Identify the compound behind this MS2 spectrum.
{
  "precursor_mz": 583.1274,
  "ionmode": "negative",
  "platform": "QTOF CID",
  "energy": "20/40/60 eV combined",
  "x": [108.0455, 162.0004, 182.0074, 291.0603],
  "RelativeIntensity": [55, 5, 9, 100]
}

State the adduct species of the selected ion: [2M-H]-. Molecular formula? C11H11F3N2O4. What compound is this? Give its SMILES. O=C(O)CC(NC(=O)c1cc(C2CC2)on1)C(F)(F)F.
